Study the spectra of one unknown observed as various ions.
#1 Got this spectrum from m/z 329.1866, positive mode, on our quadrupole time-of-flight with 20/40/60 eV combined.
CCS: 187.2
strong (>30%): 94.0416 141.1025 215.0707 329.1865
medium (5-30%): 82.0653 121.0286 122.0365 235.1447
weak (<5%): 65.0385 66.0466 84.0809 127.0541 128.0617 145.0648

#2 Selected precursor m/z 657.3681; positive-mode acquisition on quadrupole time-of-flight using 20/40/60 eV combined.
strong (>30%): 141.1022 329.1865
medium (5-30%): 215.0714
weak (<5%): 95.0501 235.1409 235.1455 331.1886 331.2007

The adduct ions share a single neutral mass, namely 328.1793 from 329.1866 as [M+H]+, 328.1804 from 657.3681 as [2M+H]+.
Formula	C19H24N2O3
Fragments	from the [2M+H]+ precursor, 329.1865 C19H25N2O3+; 215.0714 C13H11O3+; 141.1022 C7H13N2O+
Smiles	CNCC1CCN(C(=O)c2cc(COc3ccccc3)c(C)o2)C1
Name	methyl({1-[5-methyl-4-(phenoxymethyl)furan-2-carbonyl]pyrrolidin-3-yl}methyl)amine
